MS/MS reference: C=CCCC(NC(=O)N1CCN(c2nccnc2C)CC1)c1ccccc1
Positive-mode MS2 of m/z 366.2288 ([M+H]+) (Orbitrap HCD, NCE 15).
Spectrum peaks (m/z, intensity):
[145.101:14] [C11H13+]
[179.129:100] [C9H15N4+]
[222.135:25] [C10H16N5O+]
[366.229:14] [C21H28N5O+]
